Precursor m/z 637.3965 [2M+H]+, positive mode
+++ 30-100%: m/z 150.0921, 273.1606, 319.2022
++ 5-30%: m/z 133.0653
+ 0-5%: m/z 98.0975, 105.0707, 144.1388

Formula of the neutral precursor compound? C18H26N2O3
Equivalents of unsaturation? 7
List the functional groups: urea; benzene ring
SMILES: CCOC1CC(CCNC(=O)NC2COc3ccccc3C2)C1
Which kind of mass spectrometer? Bruker timsTOF Pro 2
CE: 20/40/60 eV combined
CCS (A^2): 257.3
